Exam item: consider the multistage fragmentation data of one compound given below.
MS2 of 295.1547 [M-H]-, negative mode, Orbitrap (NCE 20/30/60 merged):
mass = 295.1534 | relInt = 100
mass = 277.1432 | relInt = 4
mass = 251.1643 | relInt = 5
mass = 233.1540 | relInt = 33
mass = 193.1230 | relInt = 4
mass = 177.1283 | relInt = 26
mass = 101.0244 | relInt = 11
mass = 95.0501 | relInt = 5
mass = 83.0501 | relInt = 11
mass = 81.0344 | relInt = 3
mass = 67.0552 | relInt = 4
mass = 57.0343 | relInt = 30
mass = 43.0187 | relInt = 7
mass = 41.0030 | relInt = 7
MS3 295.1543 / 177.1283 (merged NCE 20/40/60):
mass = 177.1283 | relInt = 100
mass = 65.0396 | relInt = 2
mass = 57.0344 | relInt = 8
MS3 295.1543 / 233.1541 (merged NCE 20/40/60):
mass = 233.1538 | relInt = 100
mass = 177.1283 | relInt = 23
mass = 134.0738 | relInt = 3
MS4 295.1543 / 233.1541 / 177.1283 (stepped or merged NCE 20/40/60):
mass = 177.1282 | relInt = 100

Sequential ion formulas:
C16H23O5-, minus C4H6O4 gives C12H17O-
C16H23O5-, minus CH2O3 gives C15H21O2-, minus C3H4O gives C12H17O-
Q: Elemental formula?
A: C16H24O5
Q: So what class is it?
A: Lipids and lipid-like molecules > Fatty Acyls > Fatty acids and conjugates
Q: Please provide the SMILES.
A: CC(=O)CCCC=CC1CC(O)CC1C(O)C=CC(=O)O
